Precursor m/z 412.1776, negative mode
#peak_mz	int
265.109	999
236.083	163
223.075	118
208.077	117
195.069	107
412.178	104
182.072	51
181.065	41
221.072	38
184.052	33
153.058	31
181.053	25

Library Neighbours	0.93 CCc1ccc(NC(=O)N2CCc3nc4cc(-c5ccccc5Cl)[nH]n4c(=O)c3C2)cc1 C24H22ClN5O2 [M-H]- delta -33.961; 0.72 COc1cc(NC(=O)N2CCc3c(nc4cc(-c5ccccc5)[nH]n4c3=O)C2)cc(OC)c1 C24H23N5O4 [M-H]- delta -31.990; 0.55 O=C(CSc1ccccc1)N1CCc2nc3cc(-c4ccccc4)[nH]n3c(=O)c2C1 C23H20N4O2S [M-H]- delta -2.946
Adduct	[M-H]-
Candidate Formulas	C20H28FNO7 (-0.3 ppm), C24H23N5O2 (-0.7 ppm), C21H27ClF3N3 (+0.8 ppm), C19H24ClN9 (+1.3 ppm); 46 CHNOPSFCl formulas within 5 ppm
Formula	C24H23N5O2
Smiles	[nH]1c(-c2ccccc2)cc2nc3c(c(=O)n12)CN(C(=O)Nc1cccc(CC)c1)CC3
Instrument	Orbitrap ID-X, MSn scans merged into one pseudo-MS2
Collision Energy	stepped or merged NCE 20/30/40/60
